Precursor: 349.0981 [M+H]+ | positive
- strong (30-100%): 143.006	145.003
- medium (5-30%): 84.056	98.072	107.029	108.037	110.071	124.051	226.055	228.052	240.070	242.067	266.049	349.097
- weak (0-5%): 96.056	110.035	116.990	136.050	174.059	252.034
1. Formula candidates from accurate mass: C15H14ClFN6O (+1.9 ppm), C14H14FN6O2P (+2.4 ppm), C22H17ClO2 (-2.5 ppm); 109 CHNOPSFCl formulas within 10 ppm
2. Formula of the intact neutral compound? C15H14ClFN6O
3. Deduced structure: Cn1cc(NC(=O)Nc2ccnn2Cc2ccc(Cl)c(F)c2)cn1
4. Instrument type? Bruker timsTOF Pro 2
5. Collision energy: 20/40/60 eV combined
6. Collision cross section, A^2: 180.0
